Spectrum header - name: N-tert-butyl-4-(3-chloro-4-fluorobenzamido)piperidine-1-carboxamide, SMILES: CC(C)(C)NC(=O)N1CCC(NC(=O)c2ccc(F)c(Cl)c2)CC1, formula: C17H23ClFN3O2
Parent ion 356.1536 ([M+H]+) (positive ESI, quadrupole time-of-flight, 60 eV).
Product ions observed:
156.9858  100
128.9909  47
84.0819  11
108.9845  4
174.0126  3
